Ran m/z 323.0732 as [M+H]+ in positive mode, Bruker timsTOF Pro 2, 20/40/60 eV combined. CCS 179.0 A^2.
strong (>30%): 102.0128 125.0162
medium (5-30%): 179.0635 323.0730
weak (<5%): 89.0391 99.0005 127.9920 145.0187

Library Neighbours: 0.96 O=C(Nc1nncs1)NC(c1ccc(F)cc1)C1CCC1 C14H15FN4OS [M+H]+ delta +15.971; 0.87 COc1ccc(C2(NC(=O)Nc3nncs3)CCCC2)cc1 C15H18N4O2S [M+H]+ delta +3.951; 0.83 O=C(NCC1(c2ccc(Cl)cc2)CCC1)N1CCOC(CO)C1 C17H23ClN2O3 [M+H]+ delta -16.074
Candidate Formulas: C14H15ClN4OS (+1.3 ppm), C13H19ClO5S (+5.4 ppm), C7H11F5N6OS (+7.5 ppm), C9H17F3N2O3S2 (+8.2 ppm), C17H11FN4S (-9.1 ppm); 92 CHNOPSFCl formulas within 10 ppm
Formula: C14H15ClN4OS
Precursor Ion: C14H16ClN4OS+
Fragments: 145.0187 C3H5N4OS+; 102.0128 C2H4N3S+
Groups: urea, benzene ring, aryl chloride
Name: 1-[(4-chlorophenyl)(cyclobutyl)methyl]-3-(1,3,4-thiadiazol-2-yl)urea
Smiles: O=C(Nc1nncs1)NC(c1ccc(Cl)cc1)C1CCC1
